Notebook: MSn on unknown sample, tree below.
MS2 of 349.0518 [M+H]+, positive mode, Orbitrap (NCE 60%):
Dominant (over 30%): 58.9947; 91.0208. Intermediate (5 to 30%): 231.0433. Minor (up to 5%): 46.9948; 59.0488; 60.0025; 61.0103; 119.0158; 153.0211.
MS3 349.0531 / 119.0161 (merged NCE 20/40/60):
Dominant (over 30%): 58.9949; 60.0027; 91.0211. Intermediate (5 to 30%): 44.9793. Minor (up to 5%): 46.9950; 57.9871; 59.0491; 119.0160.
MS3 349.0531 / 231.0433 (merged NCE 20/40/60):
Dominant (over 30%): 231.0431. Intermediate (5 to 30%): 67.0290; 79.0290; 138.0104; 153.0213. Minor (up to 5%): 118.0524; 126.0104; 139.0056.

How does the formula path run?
C15H14ClN4O2S+, minus C11H7ClN4 gives C4H7O2S+
C15H14ClN4O2S+, minus C4H6O2S gives C11H8ClN4+
- Identify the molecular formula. C15H13ClN4O2S
- Which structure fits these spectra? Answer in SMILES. n1c(SC(C)C(=O)OC)ccc2nnc(-c3ccc(Cl)cc3)n12
